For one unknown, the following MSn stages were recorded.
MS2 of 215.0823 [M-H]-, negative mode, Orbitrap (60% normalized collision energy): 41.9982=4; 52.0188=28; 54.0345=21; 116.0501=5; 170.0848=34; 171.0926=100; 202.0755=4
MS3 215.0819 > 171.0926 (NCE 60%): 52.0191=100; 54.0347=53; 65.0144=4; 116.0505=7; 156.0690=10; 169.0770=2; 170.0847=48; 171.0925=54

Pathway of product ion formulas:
C12H11N2O2- -(CO2)-> C11H11N2-
1. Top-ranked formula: C12H12N2O2
2. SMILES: OC(=O)c1nc(-c2cccc(C)c2)[nH]c1C
3. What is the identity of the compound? 5-methyl-2-(3-methylphenyl)-1H-imidazole-4-carboxylic acid
